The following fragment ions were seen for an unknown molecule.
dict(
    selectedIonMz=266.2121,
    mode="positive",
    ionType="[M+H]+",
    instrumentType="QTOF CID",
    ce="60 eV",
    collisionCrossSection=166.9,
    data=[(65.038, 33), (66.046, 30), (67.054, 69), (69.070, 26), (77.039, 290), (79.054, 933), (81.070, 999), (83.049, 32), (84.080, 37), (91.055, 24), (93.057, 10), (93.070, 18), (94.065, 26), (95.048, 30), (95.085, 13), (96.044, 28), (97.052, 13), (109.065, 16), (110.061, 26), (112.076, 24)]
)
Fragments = 81.070 C6H9+; 79.054 C6H7+; 77.039 C6H5+
Diagnostic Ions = 69.070 = prenyl cation
Formula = C16H27NO2
Rdbe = 4
Smiles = CC(C)=CC1C(C(=O)NC2CCC(O)CC2)C1(C)C
